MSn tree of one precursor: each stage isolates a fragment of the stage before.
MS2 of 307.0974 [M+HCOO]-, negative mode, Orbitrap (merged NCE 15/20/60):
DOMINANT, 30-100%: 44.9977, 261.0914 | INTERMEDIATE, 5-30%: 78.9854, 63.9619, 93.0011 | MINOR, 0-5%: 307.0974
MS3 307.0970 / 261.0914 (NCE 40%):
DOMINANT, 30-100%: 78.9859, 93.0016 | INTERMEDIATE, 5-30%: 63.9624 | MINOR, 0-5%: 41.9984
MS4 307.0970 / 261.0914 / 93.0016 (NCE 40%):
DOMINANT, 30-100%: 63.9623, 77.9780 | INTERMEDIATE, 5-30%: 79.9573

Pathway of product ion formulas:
C11H19N2O6S-, minus CH2O2 gives C10H17N2O4S-, minus C8H12N2O2 gives C2H5O2S-
Proposed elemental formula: C10H18N2O4S
Please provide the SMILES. C1CN(C(=O)NC2CCCS(=O)(=O)C2)CCO1
